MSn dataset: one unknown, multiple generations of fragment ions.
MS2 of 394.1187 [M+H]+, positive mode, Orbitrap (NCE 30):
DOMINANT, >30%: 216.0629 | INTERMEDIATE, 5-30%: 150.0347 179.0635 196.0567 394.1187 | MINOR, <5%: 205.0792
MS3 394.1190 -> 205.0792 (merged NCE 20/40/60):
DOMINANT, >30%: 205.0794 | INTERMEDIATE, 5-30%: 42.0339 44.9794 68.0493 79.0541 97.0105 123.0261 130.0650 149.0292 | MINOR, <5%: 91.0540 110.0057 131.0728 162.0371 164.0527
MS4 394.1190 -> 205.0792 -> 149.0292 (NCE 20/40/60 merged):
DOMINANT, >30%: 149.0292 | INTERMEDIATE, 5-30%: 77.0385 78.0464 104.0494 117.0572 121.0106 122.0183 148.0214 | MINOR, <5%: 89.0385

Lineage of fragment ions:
C19H19F3N3OS+ -(C8H6F3NO)-> C11H13N2S+
Which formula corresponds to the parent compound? C19H18F3N3OS. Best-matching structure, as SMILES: c1(C(=O)NCCn2nc(C)c(-c3cccs3)c2C)ccccc1C(F)(F)F.
